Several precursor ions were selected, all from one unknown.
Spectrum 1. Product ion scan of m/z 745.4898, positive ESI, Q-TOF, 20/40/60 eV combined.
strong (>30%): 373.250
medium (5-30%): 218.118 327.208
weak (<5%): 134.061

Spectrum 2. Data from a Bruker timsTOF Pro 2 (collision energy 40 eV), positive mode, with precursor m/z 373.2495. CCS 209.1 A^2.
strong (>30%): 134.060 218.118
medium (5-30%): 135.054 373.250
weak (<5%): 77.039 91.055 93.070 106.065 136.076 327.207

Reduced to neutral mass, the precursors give 372.2413 from 745.4898 as [2M+H]+; 372.2422 from 373.2495 as [M+H]+.
formula: C22H32N2O3
fragments: from the [M+H]+ precursor, 327.207 C20H27N2O2+; 218.118 C13H16NO2+; 134.060 C8H8NO+; 93.070 C7H9+; 91.055 C7H7+
smiles: CCOC1CC2(CCN(C(=O)c3ccc(NC(=O)CC(C)C)c(C)c3)C2)C1
